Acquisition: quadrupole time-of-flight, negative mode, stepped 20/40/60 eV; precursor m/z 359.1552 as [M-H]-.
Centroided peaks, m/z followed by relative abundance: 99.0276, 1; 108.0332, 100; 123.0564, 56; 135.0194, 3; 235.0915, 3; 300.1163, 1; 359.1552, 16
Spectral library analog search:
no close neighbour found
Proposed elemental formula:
C18H24N4O2S
Fragment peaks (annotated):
235.0915 C12H15N2OS-; 123.0564 C6H7N2O-; 108.0332 C5H4N2O-
What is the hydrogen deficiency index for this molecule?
9
Annotation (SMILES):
C(=O)(Nc1ccc(OC)nc1)N1CCCC(c2nc(C(C)C)cs2)C1
Library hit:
N-(6-methoxypyridin-3-yl)-3-[4-(propan-2-yl)-1,3-thiazol-2-yl]piperidine-1-carboxamide
